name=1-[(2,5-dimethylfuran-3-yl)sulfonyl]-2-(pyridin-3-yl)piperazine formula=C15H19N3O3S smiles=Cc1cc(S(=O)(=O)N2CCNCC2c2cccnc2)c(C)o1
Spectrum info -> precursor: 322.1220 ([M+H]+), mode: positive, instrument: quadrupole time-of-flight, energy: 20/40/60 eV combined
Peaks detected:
{92.0501:84 94.0658:62 106.0657:184 107.0617:215 119.0613:94 133.0764:135 162.1031:101 322.1237:1000}
CCS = 174.8
